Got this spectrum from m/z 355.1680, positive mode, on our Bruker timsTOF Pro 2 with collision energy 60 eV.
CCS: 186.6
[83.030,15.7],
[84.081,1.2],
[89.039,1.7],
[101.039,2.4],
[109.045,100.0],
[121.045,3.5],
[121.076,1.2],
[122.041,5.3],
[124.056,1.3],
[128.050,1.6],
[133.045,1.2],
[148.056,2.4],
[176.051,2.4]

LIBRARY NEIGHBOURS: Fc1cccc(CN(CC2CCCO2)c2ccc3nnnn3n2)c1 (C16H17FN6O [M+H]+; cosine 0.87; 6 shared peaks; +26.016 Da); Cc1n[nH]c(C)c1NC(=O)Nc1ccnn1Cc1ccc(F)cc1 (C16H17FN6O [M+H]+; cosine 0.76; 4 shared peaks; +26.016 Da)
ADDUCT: [M+H]+
NEUTRAL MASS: 354.1604
FORMULA: C18H19FN6O
FRAGMENTS: 109.045 C7H6F+
SMILES: O=C(c1cn(Cc2cccc(F)c2)nn1)N1CCCC1Cn1ccnc1
